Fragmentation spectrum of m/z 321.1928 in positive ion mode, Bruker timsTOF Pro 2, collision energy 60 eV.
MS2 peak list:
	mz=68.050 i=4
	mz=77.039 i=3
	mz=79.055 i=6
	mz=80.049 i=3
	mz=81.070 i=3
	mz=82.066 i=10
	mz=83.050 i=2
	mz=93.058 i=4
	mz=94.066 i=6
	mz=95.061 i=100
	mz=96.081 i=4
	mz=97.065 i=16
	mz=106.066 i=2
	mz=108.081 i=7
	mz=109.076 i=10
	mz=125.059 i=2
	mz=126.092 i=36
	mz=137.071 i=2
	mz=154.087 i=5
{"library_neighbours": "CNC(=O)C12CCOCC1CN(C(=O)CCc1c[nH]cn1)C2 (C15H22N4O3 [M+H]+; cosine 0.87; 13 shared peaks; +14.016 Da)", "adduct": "[M+H]+", "neutral_mass": "320.1848", "formula": "C16H24N4O3", "smiles": "CNC(=O)C12CCOCC1CN(C(=O)CCc1ccnn1C)C2", "name": "(3aR,7aR)-N-methyl-2-[3-(1-methyl-1H-pyrazol-5-yl)propanoyl]-octahydropyrano[3,4-c]pyrrole-7a-carboxamide"}
